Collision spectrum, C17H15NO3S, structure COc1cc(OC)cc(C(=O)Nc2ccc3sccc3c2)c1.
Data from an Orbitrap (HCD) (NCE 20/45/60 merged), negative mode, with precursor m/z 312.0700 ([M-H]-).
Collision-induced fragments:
+++ (>30%): m/z 312.0697
++ (5-30%): m/z 95.0131; 122.0365 [C7H6O2-]; 174.0009 [C9H4NOS-]; 297.0456 [C16H11NO3S-]
+ (<5%): m/z 41.9980 [CNO-]; 123.0080; 137.0599 [C8H9O2-]; 138.0314; 148.0217 [C8H6NS-]; 296.0378 [C16H10NO3S-]
